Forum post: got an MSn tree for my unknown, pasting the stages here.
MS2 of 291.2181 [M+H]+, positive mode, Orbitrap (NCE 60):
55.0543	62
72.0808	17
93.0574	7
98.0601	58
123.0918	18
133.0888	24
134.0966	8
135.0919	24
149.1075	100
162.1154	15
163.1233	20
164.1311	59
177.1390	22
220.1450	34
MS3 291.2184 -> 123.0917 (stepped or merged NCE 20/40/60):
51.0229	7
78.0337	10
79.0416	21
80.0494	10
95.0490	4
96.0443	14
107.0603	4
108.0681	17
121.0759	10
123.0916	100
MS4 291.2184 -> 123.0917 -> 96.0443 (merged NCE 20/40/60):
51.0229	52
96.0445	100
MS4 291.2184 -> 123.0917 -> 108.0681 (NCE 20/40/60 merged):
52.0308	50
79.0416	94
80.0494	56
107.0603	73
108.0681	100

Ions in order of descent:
C16H27N4O+ -(C9H16N2O)-> C7H11N2+ -(CH3)-> C6H8N2+
Formula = C16H26N4O
Smiles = CN(C)c1ccc(C(C)(C)CNC(=O)N2CCCC2)cn1
